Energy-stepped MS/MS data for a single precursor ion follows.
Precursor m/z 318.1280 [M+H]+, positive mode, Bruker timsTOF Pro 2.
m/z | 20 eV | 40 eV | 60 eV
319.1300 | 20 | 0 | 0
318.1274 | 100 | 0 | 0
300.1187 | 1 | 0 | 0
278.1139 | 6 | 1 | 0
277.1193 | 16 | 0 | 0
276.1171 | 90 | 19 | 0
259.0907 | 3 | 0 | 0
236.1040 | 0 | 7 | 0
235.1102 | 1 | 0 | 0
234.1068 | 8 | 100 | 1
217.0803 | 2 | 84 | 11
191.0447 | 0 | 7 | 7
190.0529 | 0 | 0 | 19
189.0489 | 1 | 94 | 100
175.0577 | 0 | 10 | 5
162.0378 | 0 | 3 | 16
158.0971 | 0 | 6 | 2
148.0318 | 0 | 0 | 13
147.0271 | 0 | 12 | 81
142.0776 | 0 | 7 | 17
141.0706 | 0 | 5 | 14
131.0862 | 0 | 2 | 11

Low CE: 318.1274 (C16H20N3O2S+) most intense. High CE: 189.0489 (C10H9N2S+) most intense.
- Chemical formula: C16H19N3O2S
- Known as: N-{3-[4-(2-acetamido-1,3-thiazol-4-yl)phenyl]propyl}acetamide
- Any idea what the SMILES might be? CC(=O)Nc1nc(-c2ccc(CCCNC(C)=O)cc2)cs1
